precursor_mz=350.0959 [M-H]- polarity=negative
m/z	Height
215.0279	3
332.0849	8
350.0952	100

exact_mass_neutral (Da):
351.1041
Composition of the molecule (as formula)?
C19H17N3O2S
Give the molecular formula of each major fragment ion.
332.0849 C19H14N3OS-
So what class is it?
Benzenoids > Benzene and substituted derivatives > Anilides
SMILES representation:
CC(=O)Nc1ccc(C(=O)Nc2cc(-c3cccs3)ccc2N)cc1
Which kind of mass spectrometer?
Orbitrap ID-X
Which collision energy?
NCE 20
